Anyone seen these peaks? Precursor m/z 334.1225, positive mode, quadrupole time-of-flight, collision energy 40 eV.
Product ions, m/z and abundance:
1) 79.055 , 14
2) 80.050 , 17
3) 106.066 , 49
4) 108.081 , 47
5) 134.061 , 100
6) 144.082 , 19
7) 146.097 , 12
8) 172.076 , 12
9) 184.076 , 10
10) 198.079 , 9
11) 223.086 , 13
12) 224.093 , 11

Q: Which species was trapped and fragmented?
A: [M+H]+
Q: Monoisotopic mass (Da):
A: 333.1147
Q: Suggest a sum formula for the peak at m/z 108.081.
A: C7H10N+
Q: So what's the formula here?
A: C16H19N3O3S
Q: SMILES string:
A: CNS(=O)(=O)c1ccc(C)c(NC(=O)c2cccn2C2CC2)c1
